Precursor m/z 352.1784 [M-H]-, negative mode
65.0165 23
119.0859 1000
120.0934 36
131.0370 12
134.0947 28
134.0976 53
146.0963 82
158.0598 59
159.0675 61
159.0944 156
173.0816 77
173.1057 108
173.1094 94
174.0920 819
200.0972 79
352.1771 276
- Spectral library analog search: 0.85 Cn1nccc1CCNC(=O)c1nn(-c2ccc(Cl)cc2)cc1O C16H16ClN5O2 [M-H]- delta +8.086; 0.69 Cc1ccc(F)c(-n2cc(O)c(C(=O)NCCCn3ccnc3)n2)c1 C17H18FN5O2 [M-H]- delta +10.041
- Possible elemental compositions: C19H23N5O2 (+1.4 ppm), C16H24FN5O3 (-1.8 ppm), C13H25F2N5O4 (-5.1 ppm); 35 CHNOPSFCl formulas within 10 ppm
- Identify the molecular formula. C19H23N5O2
- Give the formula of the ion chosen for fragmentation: C19H22N5O2-
- Exercise: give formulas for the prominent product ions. 173.1094 C11H13N2-; 159.0944 C10H11N2-; 119.0859 C9H11-
- Compound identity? 4-hydroxy-1-[3-(propan-2-yl)phenyl]-N-[3-(1H-pyrazol-1-yl)propyl]-1H-pyrazole-3-carboxamide
- Predicted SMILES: CC(C)c1cccc(-n2cc(O)c(C(=O)NCCCn3cccn3)n2)c1
- Instrument: Bruker timsTOF Pro 2
- Energy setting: 40 eV
- CCS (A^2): 198.4
